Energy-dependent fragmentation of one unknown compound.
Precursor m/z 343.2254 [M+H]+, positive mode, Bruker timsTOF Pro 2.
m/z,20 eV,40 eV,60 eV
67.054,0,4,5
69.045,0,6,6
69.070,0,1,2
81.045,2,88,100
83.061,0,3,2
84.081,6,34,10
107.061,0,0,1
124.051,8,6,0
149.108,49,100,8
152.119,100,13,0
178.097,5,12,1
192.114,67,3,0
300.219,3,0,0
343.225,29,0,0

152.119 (C8H14N3+) rules the low-energy spectrum, and 81.045 (C4H5N2+) rules the high-energy one.
Q: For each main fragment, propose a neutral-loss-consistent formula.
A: 192.114 C10H14N3O+, 178.097 C9H12N3O+, 152.119 C8H14N3+, 149.108 C9H13N2+, 84.081 C5H10N+, 81.045 C4H5N2+
Q: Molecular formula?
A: C18H26N6O
Q: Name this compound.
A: N-[(1-cyclopentyl-1H-pyrazol-3-yl)methyl]-4-(1H-pyrazol-1-yl)piperidine-1-carboxamide
Q: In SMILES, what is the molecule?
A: O=C(NCc1ccn(C2CCCC2)n1)N1CCC(n2cccn2)CC1
